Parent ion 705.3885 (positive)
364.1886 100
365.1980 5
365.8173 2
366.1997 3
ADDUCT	[2M+Na]+
FORMULA	C21H27NO3
FRAGMENTS	364.1886 C21H27NNaO3+
INSTRUMENT	Bruker timsTOF Pro 2
COLLISION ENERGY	60 eV
CCS	262.5
